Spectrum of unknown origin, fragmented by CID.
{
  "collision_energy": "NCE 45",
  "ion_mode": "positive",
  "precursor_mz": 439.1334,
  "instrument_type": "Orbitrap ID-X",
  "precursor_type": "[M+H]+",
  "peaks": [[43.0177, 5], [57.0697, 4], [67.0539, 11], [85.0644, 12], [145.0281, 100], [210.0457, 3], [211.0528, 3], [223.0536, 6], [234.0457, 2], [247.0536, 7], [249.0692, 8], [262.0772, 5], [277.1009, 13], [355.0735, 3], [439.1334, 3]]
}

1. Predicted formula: C23H22N2O5S
2. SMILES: COc1ccc(OC)c2sc(N(CC3CCCO3)C(=O)c3cc4ccccc4o3)nc12
